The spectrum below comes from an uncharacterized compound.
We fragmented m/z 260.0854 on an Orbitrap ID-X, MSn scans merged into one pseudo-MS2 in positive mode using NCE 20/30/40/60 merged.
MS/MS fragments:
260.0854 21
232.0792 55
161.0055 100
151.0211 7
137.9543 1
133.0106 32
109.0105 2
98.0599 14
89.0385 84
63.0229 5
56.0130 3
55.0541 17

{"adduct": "[M+H]+", "precursor_ion": "C13H14N3OS+", "fragments": "98.0599 C5H8NO+; 89.0385 C7H5+; 55.0541 C4H7+", "formula": "C13H13N3OS", "rdbe": "9", "groups": "amide; benzene ring; pyrrolidine", "smiles": "O=C(c1ccc(-c2csnn2)cc1)N1CCCC1"}
